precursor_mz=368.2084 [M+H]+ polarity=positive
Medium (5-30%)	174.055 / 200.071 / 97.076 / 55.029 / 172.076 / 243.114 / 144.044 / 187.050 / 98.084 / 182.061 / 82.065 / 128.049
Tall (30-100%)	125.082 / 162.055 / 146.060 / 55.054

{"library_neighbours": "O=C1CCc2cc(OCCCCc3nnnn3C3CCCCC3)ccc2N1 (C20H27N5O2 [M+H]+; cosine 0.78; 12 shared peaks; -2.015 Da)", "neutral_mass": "367.2008", "candidate_formulas": "C20H25N5O2 (+0.8 ppm), C16H30FNO7 (+1.3 ppm), C20H33NOS2 (+2.1 ppm), C17H26FN5O3 (-2.3 ppm); 18 CHNOPSFCl formulas within 5 ppm", "formula": "C20H25N5O2", "fragments": "200.071 C12H10NO2+; 174.055 C10H8NO2+; 172.076 C11H10NO+; 162.055 C9H8NO2+; 146.060 C9H8NO+; 144.044 C9H6NO+; 125.082 C5H9N4+; 55.054 C4H7+", "groups": "benzene ring, pyridine", "name": "3,4-Dehydro Cilostazol", "smiles": "O=c1ccc2cc(OCCCCc3nnnn3C3CCCCC3)ccc2[nH]1", "instrument": "Orbitrap ID-X", "collision_energy": "60% (normalized)"}
